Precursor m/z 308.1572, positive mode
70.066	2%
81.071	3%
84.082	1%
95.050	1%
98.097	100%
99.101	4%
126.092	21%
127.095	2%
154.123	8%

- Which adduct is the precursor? [M+H]+
- Mass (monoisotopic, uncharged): 307.1496
- Formulas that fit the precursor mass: C11H25N5OS2 (-0.4 ppm), C16H19F2N3O (+1.0 ppm), C13H20F3N3O2 (-2.7 ppm), C13H23F2N3OS (-10.0 ppm); 21 CHNOPSFCl formulas within 10 ppm
- Which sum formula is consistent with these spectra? C16H19F2N3O
- Write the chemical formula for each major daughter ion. 154.123 C9H16NO+, 126.092 C7H12NO+, 98.097 C6H12N+, 81.071 C6H9+
- What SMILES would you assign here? N#Cc1cc(F)c(NCCCN2CCCCCC2=O)c(F)c1
- Which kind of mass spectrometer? Bruker timsTOF Pro 2
- CE: 60 eV
- Collision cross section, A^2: 171.9
